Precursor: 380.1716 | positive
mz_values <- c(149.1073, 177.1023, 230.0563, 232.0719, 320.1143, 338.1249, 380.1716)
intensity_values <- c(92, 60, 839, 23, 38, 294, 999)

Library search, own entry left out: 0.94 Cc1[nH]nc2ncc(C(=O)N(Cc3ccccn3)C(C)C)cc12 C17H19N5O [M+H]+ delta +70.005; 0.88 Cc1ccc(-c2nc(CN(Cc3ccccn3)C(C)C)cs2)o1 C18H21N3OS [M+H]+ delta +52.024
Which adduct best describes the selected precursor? [M+H]+
Candidate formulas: C20H21N5O3 (-0.3 ppm), C20H29NO2S2 (+0.9 ppm), C14H27Cl2N7O (-2.9 ppm); 37 CHNOPSFCl formulas within 5 ppm
Which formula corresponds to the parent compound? C20H21N5O3
Peak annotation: 338.1249 C17H16N5O3+; 230.0563 C11H8N3O3+; 149.1073 C9H13N2+
Which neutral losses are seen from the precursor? C3H6 (propene) to 338.1249
In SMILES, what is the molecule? CC(C)N(Cc1ccccn1)C(=O)c1cnc2c(c1)c(=O)[nH]c(=O)n2C1CC1
Which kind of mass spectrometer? Orbitrap ID-X
CE: NCE 20%
